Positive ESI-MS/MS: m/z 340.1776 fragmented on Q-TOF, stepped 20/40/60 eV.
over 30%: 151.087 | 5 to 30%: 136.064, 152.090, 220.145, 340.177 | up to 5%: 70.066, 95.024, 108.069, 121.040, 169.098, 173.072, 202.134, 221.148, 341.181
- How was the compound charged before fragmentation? [M+H]+
- The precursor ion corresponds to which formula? C18H22N5O2+
- If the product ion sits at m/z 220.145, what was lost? C6H4N2O
- MolecularFormula: C18H21N5O2
- Substructure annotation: amide; nitrile; pyridine; pyrrolidine; pyrazole
- Structure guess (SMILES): CC(C)(C)c1cc(C(=O)N2CCC(Oc3ccc(C#N)cn3)C2)[nH]n1
